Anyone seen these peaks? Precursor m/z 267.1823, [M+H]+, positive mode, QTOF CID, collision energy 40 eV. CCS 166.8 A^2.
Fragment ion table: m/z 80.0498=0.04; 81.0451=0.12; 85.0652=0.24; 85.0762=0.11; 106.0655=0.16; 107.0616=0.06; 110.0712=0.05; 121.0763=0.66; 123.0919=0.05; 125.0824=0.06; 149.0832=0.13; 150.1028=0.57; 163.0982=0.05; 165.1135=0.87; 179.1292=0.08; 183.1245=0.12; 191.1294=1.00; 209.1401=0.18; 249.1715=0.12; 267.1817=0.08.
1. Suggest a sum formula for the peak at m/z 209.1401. C10H17N4O+
2. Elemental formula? C13H22N4O2
3. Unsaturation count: 5
4. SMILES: COC1CC(N(C)c2cc(NCC(C)O)ncn2)C1
